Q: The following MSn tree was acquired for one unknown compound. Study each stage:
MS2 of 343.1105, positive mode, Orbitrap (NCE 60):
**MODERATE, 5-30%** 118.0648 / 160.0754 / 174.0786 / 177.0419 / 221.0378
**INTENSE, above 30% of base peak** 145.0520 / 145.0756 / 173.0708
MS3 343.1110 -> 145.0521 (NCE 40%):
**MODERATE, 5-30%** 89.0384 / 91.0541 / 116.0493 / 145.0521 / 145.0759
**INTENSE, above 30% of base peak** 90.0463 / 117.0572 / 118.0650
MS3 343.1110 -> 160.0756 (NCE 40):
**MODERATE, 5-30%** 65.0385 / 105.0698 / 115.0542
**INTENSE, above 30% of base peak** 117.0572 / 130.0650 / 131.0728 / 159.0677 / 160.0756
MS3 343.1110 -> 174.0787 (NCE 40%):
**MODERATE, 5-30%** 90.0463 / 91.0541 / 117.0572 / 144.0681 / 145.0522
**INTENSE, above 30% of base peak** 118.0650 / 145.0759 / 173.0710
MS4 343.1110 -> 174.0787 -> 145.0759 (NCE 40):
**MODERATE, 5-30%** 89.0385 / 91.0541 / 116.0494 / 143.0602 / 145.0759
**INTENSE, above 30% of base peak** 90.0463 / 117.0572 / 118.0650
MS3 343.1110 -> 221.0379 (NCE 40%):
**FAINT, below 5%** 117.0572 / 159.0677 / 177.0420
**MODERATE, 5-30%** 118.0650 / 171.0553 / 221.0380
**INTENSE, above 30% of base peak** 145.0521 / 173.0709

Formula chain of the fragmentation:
C18H19N2O3S+ -(C9H12NO2S)-> C9H7NO+
C18H19N2O3S+ -(C8H9NO2S)-> C10H10NO+
C18H19N2O3S+ -(C8H9O2S)-> C10H10N2O+ -(CHO)-> C9H9N2+
C18H19N2O3S+ -(C8H10O)-> C10H9N2O2S+
{"adduct": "[M+H]+", "formula": "C18H18N2O3S", "smiles": "Cc1cccc(CS(=O)(=O)NCc2ccc(-c3ccco3)nc2)c1"}
